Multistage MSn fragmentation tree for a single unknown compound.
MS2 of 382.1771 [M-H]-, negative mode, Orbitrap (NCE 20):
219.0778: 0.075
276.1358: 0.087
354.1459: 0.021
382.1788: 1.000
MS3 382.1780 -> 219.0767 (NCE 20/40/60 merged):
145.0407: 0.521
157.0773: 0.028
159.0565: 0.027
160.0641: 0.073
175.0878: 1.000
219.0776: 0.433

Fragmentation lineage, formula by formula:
C21H24N3O4- -(C10H13NO)-> C11H11N2O3-
Which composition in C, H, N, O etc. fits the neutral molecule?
C21H25N3O4
SMILES:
COc1ccccc1CN(CCO)C(=O)c1ccc2c(c1)NC(=O)C(C)N2C
